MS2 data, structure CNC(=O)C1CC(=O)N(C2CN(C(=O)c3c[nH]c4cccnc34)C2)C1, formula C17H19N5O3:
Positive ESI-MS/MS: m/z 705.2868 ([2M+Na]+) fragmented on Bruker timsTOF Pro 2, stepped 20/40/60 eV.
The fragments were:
{142.125/5.5, 196.047/13.9, 199.095/2.8, 364.138/100.0 = C17H19N5NaO3+}
Collision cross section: 253.6
